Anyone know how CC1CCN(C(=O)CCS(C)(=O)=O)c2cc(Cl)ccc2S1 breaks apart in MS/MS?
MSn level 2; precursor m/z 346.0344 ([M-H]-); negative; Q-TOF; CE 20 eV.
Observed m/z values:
strong (>30%): 212.030 266.042
medium (5-30%): 346.032 78.986
weak (<5%): 156.976
CCS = 174.7
